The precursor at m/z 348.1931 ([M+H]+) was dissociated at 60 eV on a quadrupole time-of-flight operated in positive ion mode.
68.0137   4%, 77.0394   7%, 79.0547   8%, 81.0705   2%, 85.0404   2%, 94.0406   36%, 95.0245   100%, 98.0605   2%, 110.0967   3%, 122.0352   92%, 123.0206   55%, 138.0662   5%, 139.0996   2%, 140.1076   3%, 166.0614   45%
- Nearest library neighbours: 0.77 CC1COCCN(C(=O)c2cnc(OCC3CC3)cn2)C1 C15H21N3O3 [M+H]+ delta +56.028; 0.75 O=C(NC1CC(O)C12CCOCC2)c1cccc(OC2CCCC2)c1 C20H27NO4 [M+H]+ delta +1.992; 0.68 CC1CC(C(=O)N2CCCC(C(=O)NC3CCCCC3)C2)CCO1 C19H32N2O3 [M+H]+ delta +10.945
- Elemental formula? C18H25N3O4
- Anyone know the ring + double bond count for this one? 8
- Output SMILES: COC1CCC2OCCN(C(=O)c3cnc(OCC4CC4)cn3)C2C1
